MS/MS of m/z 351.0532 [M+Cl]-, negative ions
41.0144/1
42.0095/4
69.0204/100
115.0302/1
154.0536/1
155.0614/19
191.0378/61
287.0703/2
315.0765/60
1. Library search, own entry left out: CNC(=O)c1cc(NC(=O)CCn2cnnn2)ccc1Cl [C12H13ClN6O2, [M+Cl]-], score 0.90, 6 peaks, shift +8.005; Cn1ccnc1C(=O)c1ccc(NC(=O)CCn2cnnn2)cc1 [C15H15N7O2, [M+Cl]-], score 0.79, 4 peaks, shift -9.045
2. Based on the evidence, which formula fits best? C14H13ClN6O
3. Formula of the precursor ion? C14H13Cl2N6O-
4. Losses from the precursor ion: ClH (hydrogen chloride) to 315.0765
5. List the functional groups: amide, benzene ring, aryl chloride
6. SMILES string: c1nnnn1CCC(=O)Nc1cc(-n2cccc2)ccc1Cl
7. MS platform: Orbitrap ID-X, MSn scans merged into one pseudo-MS2
8. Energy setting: NCE 15/20/40/60 merged
